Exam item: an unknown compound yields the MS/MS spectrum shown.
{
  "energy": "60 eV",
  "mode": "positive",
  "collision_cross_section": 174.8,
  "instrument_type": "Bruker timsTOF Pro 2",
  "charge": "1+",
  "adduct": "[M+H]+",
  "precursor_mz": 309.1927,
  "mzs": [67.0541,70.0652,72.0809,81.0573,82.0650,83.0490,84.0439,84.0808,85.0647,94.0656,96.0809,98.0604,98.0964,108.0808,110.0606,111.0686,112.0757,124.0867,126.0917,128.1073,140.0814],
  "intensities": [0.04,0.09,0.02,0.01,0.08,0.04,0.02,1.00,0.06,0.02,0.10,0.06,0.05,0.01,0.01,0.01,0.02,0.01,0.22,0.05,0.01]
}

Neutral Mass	308.1848
Fragments	126.0917 C7H12NO+; 96.0809 C6H10N+; 84.0808 C5H10N+; 82.0650 C5H8N+; 70.0652 C4H8N+
Diagnostic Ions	70.0652 = pyrrolinium (proline/pyrrolidine immonium)
Formula	C15H24N4O3
Rdbe	6
Smiles	Cc1nc(CN(CC(=O)N2CCCC2)CC2CCCO2)no1
